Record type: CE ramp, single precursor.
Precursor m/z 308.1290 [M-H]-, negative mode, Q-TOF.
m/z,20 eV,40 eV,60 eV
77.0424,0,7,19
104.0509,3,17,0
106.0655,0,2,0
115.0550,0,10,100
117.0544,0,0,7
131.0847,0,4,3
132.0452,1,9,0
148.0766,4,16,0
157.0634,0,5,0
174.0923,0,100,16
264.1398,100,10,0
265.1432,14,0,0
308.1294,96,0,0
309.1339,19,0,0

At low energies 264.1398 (C18H18NO-) dominates the spectrum; 115.0550 (C9H7-) does so at high energies.
- Which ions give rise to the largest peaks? 264.1398 C18H18NO-, 174.0923 C11H12NO-, 148.0766 C9H10NO-, 115.0550 C9H7-, 104.0509 C7H6N-
- Top-ranked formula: C19H19NO3
- Translate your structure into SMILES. O=C(CC1CCc2ccccc21)NCc1cccc(C(=O)O)c1
- Which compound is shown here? 3-{[2-(2,3-dihydro-1H-inden-1-yl)acetamido]methyl}benzoic acid
